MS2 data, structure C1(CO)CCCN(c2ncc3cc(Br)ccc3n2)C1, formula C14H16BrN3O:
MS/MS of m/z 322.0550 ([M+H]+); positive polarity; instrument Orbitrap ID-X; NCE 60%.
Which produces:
strong (>30%): 235.982 249.997
medium (5-30%): 79.054 81.070 208.971 222.986 223.982 224.966 261.997 276.013 304.044 322.055
